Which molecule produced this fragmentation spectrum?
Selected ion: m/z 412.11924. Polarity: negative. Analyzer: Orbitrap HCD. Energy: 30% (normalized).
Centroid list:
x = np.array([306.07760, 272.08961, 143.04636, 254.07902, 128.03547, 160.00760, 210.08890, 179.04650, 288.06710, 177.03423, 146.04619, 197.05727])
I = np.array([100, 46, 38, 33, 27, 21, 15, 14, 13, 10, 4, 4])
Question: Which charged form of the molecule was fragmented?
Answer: [M-H]-
Question: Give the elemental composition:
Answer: C17H23N3O7S
Question: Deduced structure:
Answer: NC(CCC(=O)NC(CSCc1ccc(O)cc1)C(=O)NCC(=O)O)C(=O)O
Question: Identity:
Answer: S-(4-Hydroxybenzyl)glutathione
Question: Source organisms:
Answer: Gastrodia elata
